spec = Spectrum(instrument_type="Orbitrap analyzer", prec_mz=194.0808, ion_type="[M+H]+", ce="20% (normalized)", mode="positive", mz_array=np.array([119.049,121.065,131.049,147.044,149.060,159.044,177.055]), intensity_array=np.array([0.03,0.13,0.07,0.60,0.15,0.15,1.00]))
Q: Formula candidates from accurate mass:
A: C8H13F2NS (-0.8 ppm), C10H11NO3 (-1.9 ppm), C5H12ClN5O (+2.5 ppm)
Q: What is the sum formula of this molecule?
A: C10H11NO3
Q: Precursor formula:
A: C10H12NO3+
Q: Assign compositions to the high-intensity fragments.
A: 177.055 C10H9O3+, 159.044 C10H7O2+, 149.060 C9H9O2+, 147.044 C9H7O2+, 121.065 C8H9O+
Q: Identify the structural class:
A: Carboxylic acids and derivatives
Q: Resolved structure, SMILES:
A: c1cccc2c1C(N)(C(=O)O)CCO2
